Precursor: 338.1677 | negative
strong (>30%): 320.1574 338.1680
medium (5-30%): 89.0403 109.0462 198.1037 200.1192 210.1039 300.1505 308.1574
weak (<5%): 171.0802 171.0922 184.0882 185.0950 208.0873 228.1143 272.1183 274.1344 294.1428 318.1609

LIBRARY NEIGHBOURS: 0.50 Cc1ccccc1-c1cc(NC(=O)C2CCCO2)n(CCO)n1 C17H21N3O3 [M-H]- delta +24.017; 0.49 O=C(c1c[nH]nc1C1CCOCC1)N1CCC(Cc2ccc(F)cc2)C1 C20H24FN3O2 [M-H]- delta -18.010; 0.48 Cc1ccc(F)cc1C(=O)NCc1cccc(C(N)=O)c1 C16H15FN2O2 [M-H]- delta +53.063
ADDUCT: [M-H]-
FORMULA: C20H22FN3O
GROUPS: alcohol, benzene ring, pyrazole, aryl fluoride
SMILES: c1(-c2cc(NCc3cccc(C)c3F)n(CCO)n2)ccccc1C
INSTRUMENT: Bruker timsTOF Pro 2
COLLISION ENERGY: stepped 20/40/60 eV
CCS: 189.4
